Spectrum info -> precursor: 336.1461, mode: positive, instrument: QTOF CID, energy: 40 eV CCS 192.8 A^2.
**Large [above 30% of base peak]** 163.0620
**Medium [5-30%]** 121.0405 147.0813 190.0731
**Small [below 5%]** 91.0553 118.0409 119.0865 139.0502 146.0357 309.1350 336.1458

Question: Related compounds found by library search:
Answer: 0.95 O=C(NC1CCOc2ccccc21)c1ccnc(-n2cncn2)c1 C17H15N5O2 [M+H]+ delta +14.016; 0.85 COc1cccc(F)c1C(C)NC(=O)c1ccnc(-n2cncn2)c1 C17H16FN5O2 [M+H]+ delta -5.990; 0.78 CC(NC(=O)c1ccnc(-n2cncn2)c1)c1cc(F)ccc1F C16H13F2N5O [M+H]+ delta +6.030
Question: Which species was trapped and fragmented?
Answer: [M+H]+
Question: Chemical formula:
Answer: C18H17N5O2
Question: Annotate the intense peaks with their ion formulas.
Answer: 190.0731 C8H8N5O+, 147.0813 C10H11O+, 121.0405 C6H5N2O+
Question: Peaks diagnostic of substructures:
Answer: 91.0553 = benzyl/tropylium
Question: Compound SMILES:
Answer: O=C(NC1CCCOc2ccccc21)c1ccnc(-n2cncn2)c1
